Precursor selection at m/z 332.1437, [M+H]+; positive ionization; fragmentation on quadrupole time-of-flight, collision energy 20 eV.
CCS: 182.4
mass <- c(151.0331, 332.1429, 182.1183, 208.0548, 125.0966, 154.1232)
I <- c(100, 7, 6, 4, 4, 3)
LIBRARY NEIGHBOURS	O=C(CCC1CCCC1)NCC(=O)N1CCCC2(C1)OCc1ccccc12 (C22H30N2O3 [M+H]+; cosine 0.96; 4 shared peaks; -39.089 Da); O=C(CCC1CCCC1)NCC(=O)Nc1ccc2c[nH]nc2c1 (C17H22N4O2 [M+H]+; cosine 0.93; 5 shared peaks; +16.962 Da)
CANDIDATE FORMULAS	C11H27Cl2N5S (0.0 ppm), C14H19F6NO (-2.0 ppm), C17H21N3O2S (+2.9 ppm), C22H21NS (-9.2 ppm); 53 CHNOPSFCl formulas within 10 ppm
FORMULA	C17H21N3O2S
PRECURSOR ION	C17H22N3O2S+
FRAGMENTS	208.0548 C9H10N3OS+; 182.1183 C10H16NO2+; 151.0331 C7H7N2S+; 125.0966 C8H13O+
SMILES	O=C(CC1CCCCC1)NCC(=O)Nc1nc2ccccc2s1
